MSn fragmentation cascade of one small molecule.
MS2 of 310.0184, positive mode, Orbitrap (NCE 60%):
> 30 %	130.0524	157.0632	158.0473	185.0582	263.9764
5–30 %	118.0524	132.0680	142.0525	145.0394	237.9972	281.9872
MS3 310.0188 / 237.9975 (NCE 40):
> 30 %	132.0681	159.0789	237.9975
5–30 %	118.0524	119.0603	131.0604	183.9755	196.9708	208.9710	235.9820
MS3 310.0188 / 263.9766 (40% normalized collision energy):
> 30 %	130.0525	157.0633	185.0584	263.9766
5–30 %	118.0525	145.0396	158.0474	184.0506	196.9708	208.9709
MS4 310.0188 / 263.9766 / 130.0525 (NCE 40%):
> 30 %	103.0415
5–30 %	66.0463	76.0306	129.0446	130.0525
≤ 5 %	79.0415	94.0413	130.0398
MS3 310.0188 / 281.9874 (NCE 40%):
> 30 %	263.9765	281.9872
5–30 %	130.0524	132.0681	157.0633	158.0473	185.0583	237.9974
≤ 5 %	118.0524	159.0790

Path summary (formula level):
C12H13BrN3O2+, minus C3H4O2 gives C9H9BrN3+
C12H13BrN3O2+, minus C2H6O gives C10H7BrN3O+
C12H13BrN3O2+, minus C2H4 gives C10H9BrN3O2+
How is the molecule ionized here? [M+H]+. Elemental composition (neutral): C12H12BrN3O2. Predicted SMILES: CCOC(=O)c1cnn(-c2cccc(Br)c2)c1N.
